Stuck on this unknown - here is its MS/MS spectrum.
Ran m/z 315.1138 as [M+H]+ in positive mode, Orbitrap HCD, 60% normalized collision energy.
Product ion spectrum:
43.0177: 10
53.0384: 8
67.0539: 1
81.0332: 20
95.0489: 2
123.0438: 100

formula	C17H15FN2O3
groups	amide, benzene ring, furan, aryl fluoride
smiles	Cc1cc(C(=O)NCc2cc(-c3ccc(F)cc3)on2)c(C)o1
